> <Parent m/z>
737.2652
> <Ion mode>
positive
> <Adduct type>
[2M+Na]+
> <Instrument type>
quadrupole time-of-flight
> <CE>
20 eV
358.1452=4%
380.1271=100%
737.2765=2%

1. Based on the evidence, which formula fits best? C20H20FNO4
2. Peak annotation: 380.1271 C20H20FNNaO4+
